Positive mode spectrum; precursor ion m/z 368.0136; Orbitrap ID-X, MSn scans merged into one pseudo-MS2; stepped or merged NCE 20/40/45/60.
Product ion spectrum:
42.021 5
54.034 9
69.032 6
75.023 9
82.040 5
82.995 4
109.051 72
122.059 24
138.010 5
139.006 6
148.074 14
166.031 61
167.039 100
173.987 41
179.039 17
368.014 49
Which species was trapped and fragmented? [M+H]+. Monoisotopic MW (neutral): 367.0061. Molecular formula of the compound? C14H11Cl2N5OS. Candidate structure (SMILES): Cc1cc(SCC(=O)Nc2c(Cl)cccc2Cl)n2cnnc2n1.
